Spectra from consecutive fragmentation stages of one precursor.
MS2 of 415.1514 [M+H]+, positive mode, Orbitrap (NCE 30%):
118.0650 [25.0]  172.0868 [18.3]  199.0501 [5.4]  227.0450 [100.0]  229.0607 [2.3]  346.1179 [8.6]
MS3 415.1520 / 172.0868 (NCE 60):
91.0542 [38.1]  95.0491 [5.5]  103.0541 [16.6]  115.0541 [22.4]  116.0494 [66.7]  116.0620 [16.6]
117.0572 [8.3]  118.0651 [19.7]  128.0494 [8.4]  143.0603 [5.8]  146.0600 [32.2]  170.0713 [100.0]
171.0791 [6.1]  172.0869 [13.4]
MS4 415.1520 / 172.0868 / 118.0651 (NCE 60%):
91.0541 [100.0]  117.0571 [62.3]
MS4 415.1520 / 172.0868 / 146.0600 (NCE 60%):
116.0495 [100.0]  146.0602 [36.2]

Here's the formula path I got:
C22H19N6O3+, minus C12H9N3O3 gives C10H10N3+, minus C2H2N2 gives C8H8N+
Formula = C22H18N6O3
Smiles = Cc1noc2nc(-c3ccco3)cc(C(=O)NCc3ccccc3Cn3cncn3)c12
